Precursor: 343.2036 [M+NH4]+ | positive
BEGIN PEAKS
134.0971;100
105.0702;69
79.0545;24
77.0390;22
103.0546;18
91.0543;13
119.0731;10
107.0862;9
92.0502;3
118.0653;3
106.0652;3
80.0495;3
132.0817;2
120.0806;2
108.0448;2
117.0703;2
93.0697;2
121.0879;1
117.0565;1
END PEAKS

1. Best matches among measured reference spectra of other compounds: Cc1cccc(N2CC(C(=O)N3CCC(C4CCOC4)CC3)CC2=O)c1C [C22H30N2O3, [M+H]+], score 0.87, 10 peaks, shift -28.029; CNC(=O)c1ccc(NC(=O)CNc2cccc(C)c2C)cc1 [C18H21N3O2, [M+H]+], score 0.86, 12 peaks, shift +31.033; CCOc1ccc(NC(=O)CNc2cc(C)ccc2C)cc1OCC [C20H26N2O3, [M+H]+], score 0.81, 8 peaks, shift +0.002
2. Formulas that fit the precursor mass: C10H21F6N5 (-1.0 ppm), C13H29ClN3O2P (+3.6 ppm), C17H27NO3S (-4.3 ppm), C12H25ClFN5O2 (+5.2 ppm); 26 CHNOPSFCl formulas within 10 ppm
3. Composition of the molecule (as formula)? C17H27NO3S
4. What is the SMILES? Cc1ccc(CNC2CCCC2S(C)(=O)=O)c(OC(C)C)c1
5. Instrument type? Bruker timsTOF Pro 2
6. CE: 60 eV
7. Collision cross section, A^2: 191.9
